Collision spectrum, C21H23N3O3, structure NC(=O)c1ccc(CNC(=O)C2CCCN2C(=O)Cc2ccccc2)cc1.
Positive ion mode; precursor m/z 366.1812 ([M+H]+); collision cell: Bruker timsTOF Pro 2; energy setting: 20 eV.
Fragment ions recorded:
         m/z       I(rel)
     70.0656           19
    188.1075          100
    216.1024           54
    248.1400            9
    349.1545           25
    366.1811            7
